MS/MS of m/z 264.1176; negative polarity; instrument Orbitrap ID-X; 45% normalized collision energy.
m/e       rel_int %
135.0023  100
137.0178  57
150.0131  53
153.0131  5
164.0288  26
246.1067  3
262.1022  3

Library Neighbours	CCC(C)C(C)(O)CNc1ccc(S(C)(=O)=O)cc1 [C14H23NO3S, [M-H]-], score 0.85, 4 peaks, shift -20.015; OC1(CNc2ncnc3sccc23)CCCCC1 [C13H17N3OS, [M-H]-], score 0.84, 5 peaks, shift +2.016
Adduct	[M-H]-
Formula	C13H19N3OS
Fragments	150.0131 C6H4N3S-; 137.0178 C6H5N2S-; 135.0023 C6H3N2S-
Smiles	CC(C)(C)CC(O)CNc1ncnc2ccsc12
